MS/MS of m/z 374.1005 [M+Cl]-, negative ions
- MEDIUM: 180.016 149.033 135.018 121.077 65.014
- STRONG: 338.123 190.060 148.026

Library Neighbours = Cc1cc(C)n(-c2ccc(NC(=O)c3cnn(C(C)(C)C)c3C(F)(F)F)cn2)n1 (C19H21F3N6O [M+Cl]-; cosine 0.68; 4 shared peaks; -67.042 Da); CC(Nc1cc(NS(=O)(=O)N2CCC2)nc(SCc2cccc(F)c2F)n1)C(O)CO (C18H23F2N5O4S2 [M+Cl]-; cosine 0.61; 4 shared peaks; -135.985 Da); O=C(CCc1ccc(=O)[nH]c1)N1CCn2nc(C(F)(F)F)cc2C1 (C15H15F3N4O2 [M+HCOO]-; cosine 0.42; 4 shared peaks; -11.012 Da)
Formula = C15H16F3N5O
Neutral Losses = ClH (hydrogen chloride) to 338.123
Smiles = Cc1cc(NC(=O)N2CCn3nc(C(F)(F)F)cc3C2)cc(C)n1
Instrument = Orbitrap ID-X, MSn scans merged into one pseudo-MS2
Collision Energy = merged NCE 15/20/40/60
